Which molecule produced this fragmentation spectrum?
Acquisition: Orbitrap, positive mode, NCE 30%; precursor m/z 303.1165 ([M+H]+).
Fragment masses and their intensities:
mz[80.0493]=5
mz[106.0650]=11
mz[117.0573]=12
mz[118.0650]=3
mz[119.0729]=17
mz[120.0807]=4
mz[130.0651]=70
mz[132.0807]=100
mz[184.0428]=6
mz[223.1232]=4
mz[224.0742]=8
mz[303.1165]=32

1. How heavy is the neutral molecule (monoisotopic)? 302.1089
2. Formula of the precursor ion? C16H19N2O2S+
3. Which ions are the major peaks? 224.0742 C11H14NO2S+, 184.0428 C8H10NO2S+, 132.0807 C9H10N+, 130.0651 C9H8N+, 119.0729 C8H9N+, 117.0573 C8H7N+, 106.0650 C7H8N+, 80.0493 C5H6N+
4. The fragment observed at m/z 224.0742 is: C11H14NO2S+
5. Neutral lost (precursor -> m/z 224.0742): C5H5N
6. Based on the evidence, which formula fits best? C16H18N2O2S
7. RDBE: 9
8. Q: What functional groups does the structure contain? aniline nitrogen; benzene ring; pyridine; pyrrolidine
9. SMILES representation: CS(=O)(=O)c1ccccc1N1CCCC1c1cccnc1
